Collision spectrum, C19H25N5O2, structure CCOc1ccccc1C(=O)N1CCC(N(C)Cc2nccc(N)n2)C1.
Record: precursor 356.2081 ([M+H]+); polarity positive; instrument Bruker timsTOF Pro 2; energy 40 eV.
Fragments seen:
s [> 30 %] | 121.0291 [C7H5O2+] 121.0655 [C8H9O+] 149.0602 [C9H9O2+]
m [5–30 %] | 93.0704 [C7H9+] 103.0549 [C8H7+] 131.0499 [C9H7O+] 139.0983 [C6H11N4+]
w [≤ 5 %] | 91.0551 [C7H7+] 93.0343 [C6H5O+] 96.0565 [C4H6N3+]
